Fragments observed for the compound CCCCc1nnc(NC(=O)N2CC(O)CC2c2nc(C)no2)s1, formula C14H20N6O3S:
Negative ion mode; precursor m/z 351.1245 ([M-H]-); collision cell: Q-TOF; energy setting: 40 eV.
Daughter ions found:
Ion m/z | I(rel)
66.035 | 7
84.046 | 8
99.057 | 45
109.041 | 100
127.052 | 56
134.036 | 18
156.061 | 14
167.057 | 6
